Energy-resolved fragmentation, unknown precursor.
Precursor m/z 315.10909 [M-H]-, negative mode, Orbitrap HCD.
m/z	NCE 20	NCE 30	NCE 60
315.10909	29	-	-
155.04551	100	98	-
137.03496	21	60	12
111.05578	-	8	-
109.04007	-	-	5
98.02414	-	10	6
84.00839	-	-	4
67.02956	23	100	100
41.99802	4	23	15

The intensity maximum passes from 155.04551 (C6H7N2O3-) at low energy to 67.02956 (C3H3N2-) at high energy.
1. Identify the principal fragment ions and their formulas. 155.04551 C6H7N2O3-; 137.03496 C6H5N2O2-; 98.02414 C4H4NO2-; 67.02956 C3H3N2-; 41.99802 CNO-
2. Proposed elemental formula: C15H16N4O4
3. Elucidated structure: O=C(CN1C(=O)CCC1=O)NCC(c1ccco1)n1cccn1
